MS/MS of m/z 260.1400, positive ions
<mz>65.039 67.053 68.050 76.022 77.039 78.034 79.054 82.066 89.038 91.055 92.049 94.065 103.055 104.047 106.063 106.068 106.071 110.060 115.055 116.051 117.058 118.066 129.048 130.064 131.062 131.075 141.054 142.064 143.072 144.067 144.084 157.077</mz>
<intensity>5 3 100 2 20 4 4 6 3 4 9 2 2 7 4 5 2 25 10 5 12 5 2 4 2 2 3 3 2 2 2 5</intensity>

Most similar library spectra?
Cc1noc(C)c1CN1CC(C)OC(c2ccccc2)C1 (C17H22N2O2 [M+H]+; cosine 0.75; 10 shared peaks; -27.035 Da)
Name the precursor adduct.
[M+H]+
Candidate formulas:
C9H20F3N3S (-1.1 ppm), C11H18FN3O3 (-1.9 ppm), C14H17N3O2 (+2.5 ppm); 12 CHNOPSFCl formulas within 10 ppm
Candidate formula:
C14H17N3O2
Precursor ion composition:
C14H18N3O2+
For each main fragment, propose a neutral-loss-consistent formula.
117.058 C8H7N+; 116.051 C8H6N+; 110.060 C6H8NO+; 106.068 C7H8N+; 92.049 C6H6N+; 82.066 C5H8N+; 77.039 C6H5+; 68.050 C4H6N+
Structure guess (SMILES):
CNC(=O)c1cccc(NCc2c(C)noc2C)c1
Instrument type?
Bruker timsTOF Pro 2
Which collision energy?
60 eV
Collision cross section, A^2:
154.8
